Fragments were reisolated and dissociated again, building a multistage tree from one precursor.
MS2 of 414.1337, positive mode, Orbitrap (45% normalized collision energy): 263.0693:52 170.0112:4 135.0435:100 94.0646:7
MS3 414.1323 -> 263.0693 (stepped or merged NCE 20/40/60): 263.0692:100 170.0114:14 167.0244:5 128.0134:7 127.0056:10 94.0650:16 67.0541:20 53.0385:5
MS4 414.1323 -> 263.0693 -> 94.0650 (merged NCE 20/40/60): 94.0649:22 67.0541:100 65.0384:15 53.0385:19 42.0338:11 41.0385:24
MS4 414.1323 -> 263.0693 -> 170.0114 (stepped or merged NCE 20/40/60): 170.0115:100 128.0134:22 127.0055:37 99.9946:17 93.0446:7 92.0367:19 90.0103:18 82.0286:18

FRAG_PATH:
C20H21ClN5O3+ -(C8H9NO2)-> C12H12ClN4O+ -(C6H4ClN3O)-> C6H8N+
1. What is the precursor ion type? [M+H]+
2. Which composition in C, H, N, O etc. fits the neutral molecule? C20H20ClN5O3
3. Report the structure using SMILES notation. O=C(NCc1ccc2c(c1)OCO2)C1CCCN(c2nnc3c(Cl)cccn23)C1
4. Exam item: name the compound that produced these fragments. N-[(2H-1,3-BENZODIOXOL-5-YL)METHYL]-1-{8-CHLORO-[1,2,4]TRIAZOLO[4,3-A]PYRIDIN-3-YL}PIPERIDINE-3-CARBOXAMIDE
